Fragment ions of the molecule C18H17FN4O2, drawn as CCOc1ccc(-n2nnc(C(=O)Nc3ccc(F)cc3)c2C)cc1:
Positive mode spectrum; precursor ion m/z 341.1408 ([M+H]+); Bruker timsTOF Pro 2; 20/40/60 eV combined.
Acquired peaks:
**LARGE, 30-100%** 146.061 / 162.092 / 174.056 / 202.087
**MEDIUM, 5-30%** 91.055 / 117.058 / 118.065 / 145.053 / 148.074 / 173.048 / 176.107 / 230.093 / 341.142
CCS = 185.8
